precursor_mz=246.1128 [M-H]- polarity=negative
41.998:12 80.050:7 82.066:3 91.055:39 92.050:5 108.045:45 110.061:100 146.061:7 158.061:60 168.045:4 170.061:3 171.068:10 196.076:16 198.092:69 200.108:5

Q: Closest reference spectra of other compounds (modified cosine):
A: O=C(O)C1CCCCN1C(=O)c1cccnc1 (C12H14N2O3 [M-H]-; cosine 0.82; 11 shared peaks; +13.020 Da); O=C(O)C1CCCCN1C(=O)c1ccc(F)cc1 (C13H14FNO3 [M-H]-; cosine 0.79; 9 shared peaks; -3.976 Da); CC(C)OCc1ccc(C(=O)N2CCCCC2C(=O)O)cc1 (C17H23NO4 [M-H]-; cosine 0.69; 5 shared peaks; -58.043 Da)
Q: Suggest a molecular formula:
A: C14H17NO3
Q: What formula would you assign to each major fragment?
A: 198.092 C13H12NO-; 158.061 C10H8NO-; 110.061 C6H8NO-; 108.045 C6H6NO-; 91.055 C7H7-
Q: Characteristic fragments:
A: 41.998 = cyanate
Q: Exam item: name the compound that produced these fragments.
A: 1-(3-METHYLBENZOYL)PIPERIDINE-2-CARBOXYLIC ACID
Q: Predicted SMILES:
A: C1CCCC(C(=O)O)N1C(=O)c1cccc(C)c1
Q: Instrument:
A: Orbitrap ID-X
Q: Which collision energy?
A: 60% (normalized)
